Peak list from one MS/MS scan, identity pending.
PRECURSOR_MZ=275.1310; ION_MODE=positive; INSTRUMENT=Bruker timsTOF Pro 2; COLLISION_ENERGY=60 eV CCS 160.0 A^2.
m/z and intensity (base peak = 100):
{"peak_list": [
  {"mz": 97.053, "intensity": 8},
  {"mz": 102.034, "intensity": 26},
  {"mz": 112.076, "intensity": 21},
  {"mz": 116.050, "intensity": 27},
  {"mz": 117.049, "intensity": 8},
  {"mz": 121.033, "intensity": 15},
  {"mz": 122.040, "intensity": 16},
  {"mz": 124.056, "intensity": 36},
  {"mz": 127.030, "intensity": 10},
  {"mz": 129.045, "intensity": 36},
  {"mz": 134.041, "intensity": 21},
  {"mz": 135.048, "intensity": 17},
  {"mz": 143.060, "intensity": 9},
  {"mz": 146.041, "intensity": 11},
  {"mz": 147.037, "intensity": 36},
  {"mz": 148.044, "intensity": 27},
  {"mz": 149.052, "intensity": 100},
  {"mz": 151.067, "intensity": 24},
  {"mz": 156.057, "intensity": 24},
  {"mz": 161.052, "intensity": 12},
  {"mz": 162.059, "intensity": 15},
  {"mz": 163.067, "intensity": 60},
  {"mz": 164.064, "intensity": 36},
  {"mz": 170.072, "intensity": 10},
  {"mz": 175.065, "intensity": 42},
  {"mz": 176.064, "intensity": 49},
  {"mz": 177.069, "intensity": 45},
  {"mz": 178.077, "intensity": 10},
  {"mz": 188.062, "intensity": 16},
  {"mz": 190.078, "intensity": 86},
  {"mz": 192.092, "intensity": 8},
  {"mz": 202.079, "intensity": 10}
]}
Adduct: [M+H]+
Neutral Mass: 274.1230
Fragments: 190.078 C10H9FN3+; 176.064 C9H7FN3+; 164.064 C8H7FN3+; 149.052 C8H6FN2+; 147.037 C8H4FN2+
Formula: C14H15FN4O
Smiles: N1(C)CCN(c2ncnc3c(F)cccc23)C(C)C1=O
